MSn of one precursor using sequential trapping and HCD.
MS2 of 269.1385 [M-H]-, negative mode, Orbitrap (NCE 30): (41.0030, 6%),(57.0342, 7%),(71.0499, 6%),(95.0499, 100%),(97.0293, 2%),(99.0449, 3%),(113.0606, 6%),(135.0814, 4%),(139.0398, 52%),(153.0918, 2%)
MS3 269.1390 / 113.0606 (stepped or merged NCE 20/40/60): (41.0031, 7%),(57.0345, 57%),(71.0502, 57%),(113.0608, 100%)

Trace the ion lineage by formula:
C14H21O5-, minus C8H12O3 gives C6H9O2-
- Candidate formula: C14H22O5
- Assign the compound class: Organoheterocyclic compounds > Pyrans > Pyranones and derivatives
- Resolved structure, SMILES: Cc1c(O)cc(CC(O)C(C)C(O)C(C)C)oc1=O
